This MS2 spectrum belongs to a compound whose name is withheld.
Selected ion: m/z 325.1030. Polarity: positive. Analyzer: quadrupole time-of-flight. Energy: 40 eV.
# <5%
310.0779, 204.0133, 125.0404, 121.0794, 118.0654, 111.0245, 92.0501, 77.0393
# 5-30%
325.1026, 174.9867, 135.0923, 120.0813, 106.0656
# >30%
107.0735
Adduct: [M+H]+
Formula: C15H17FN2O3S
Smiles: COc1cc(S(=O)(=O)NCCc2ccc(C)nc2)ccc1F
